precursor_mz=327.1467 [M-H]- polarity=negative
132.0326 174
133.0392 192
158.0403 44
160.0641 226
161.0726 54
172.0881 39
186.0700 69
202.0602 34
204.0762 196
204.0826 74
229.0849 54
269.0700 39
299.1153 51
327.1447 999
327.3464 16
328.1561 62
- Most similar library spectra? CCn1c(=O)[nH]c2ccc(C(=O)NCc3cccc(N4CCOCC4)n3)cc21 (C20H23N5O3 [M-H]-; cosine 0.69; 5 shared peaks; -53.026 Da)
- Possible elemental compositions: C17H20N4O3 (+1.3 ppm), C14H21FN4O4 (-2.2 ppm), C17H20F4N2 (-7.0 ppm); 44 CHNOPSFCl formulas within 10 ppm
- What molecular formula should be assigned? C17H20N4O3
- Give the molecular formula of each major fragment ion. 299.1153 C15H15N4O3-, 204.0762 C10H10N3O2-, 172.0881 C10H10N3-, 161.0726 C9H9N2O-, 160.0641 C9H8N2O-, 133.0392 C7H5N2O-, 132.0326 C7H4N2O-
- Groups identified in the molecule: amide; benzene ring; imidazole
- What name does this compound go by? N-[1-(3,5-dimethyl-1,2-oxazol-4-yl)ethyl]-1-ethyl-2-oxo-2,3-dihydro-1H-1,3-benzodiazole-5-carboxamide
- Which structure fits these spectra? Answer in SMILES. CC(NC(=O)c1ccc2c(c1)[nH]c(=O)n2CC)c1c(C)noc1C
- Instrument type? Bruker timsTOF Pro 2
- Collision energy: 20/40/60 eV combined
- CCS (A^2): 204.3
